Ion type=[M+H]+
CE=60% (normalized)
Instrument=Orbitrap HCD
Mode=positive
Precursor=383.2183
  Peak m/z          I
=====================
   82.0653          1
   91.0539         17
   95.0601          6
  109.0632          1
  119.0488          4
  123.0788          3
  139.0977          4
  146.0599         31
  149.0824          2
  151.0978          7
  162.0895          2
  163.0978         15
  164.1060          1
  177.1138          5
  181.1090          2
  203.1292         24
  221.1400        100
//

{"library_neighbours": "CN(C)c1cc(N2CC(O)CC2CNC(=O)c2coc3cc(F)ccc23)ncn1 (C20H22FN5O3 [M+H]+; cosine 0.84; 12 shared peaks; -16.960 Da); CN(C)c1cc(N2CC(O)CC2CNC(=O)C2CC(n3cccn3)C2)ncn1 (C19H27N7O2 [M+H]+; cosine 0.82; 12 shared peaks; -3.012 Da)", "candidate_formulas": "C17H30ClF3N4 (-0.2 ppm), C20H26N6O2 (-1.8 ppm), C11H28FN10O2P (-2.1 ppm), C17H35FN2O2S2 (-3.6 ppm), C17H27FN6O3 (-4.8 ppm); 31 CHNOPSFCl formulas within 5 ppm", "formula": "C20H26N6O2", "fragments": "221.1400 C11H17N4O+, 203.1292 C11H15N4+, 163.0978 C8H11N4+, 146.0599 C9H8NO+, 91.0539 C7H7+", "groups": "alcohol, methoxy, secondary amine, nitrile, benzene ring, pyrrolidine, pyrimidine", "smiles": "COc1ccc(CNCC2CC(O)CN2c2cc(N(C)C)ncn2)cc1C#N"}
